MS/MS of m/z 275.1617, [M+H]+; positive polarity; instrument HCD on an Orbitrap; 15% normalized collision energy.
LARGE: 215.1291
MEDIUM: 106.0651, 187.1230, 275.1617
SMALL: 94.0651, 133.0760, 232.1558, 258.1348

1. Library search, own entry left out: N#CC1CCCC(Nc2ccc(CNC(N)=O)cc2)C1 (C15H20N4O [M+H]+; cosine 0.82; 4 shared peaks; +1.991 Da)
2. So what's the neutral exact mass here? 274.1542
3. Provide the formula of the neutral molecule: C13H18N6O
4. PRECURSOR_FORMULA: C13H19N6O+
5. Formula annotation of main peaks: 232.1558 C12H18N5+, 215.1291 C12H15N4+, 106.0651 C7H8N+
6. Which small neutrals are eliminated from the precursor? CHNO (isocyanic acid) to 232.1558
7. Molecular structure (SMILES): CC(C)(NC(N)=O)c1cn(CCc2cccnc2)nn1
